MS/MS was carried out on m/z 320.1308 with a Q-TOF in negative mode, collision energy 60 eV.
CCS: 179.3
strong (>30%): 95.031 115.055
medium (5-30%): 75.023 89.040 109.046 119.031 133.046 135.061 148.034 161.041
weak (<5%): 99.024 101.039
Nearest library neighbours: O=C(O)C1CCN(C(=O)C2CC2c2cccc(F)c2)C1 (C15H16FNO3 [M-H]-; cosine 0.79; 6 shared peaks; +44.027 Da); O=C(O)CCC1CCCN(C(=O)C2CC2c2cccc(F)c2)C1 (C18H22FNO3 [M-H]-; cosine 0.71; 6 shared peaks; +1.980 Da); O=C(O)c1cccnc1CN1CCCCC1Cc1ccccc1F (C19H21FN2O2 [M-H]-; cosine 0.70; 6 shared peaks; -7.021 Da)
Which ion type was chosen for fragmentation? [M-H]-
Which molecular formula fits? C17H20FNO4
Elemental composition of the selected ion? C17H19FNO4-
In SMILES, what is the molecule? O=C(O)CN(C(=O)C1CC1c1cccc(F)c1)C1CCOCC1
